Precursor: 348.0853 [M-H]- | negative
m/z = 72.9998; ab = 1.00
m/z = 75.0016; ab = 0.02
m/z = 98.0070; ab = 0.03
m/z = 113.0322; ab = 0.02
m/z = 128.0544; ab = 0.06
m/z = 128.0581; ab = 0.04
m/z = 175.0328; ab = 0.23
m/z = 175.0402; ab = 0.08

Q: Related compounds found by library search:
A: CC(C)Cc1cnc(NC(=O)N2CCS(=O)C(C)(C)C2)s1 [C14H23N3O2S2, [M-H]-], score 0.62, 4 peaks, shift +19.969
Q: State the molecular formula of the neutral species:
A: C16H19N3O2S2
Q: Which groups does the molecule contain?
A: urea, benzene ring
Q: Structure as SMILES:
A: CC1(C)CN(C(=O)Nc2cc(-c3ccccc3)ns2)CCS1=O
Q: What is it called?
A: 2,2-dimethyl-1-oxo-N-(3-phenyl-1,2-thiazol-5-yl)-1lambda4-thiomorpholine-4-carboxamide
Q: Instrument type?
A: Bruker timsTOF Pro 2
Q: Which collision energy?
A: 60 eV
Q: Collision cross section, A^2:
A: 187.2
